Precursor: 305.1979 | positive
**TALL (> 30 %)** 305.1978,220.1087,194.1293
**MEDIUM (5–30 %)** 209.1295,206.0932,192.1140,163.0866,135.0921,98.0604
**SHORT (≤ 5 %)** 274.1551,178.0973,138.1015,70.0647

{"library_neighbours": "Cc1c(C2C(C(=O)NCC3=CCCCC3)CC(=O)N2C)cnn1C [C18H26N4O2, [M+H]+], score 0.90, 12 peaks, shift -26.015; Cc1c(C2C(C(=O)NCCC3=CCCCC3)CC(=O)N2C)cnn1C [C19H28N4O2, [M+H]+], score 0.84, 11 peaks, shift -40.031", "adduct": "[M+H]+", "neutral_mass": "304.1899", "formula": "C16H24N4O2", "fragments": "220.1087 C11H14N3O2+; 209.1295 C11H17N2O2+; 206.0932 C10H12N3O2+; 194.1293 C10H16N3O+; 192.1140 C10H14N3O+; 163.0866 C9H11N2O+; 135.0921 C8H11N2+; 98.0604 C5H8NO+", "name": "(2S,3S)-2-(1,5-dimethyl-1H-pyrazol-4-yl)-1-methyl-N-(3-methylbut-2-en-1-yl)-5-oxopyrrolidine-3-carboxamide", "smiles": "CC(C)=CCNC(=O)C1CC(=O)N(C)C1c1cnn(C)c1C", "instrument": "Bruker timsTOF Pro 2", "collision_energy": "20 eV", "ccs": "185.4"}
